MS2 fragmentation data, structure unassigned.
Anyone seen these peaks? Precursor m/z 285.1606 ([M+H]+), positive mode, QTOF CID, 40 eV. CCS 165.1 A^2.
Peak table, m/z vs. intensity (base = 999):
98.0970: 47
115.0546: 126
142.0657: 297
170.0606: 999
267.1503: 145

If [M+H]+ is correct, the neutral compound is 285.1606 - 1.0073 = 284.1533 Da.
The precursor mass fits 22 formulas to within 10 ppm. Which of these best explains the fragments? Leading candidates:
C8H22FN6O2P +2.6 ppm, 100%
C17H20N2O2 +3.0 ppm, 100%
C7H18F2N8O2 +4.4 ppm, 100%
Parsimony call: C17H20N2O2 (+3.0 ppm, RDBE 9) beats C7H18F2N8O2, which covers the fragments equally but needs more heteroatom kinds.
Key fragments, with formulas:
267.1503 C17H19N2O+, loss of water (H2O)
170.0606 C11H8NO+, loss of C6H13NO
142.0657 C10H8N+, loss of C7H13NO2
98.0970 C6H12N+, loss of C11H9NO2
Substructures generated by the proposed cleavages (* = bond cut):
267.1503 *CC1CCCCN1C(=O)c1cccc2ccc(C)nc12
170.0606 *C(=O)c1cccc2ccc(C)nc12
142.0657 *c1cccc2ccc(C)nc12
98.0970 *CC1CCCCN1*
Structure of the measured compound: [1-(2-methylquinoline-8-carbonyl)piperidin-2-yl]methanol, C17H20N2O2, Cc1ccc2cccc(C(=O)N3CCCCC3CO)c2n1.
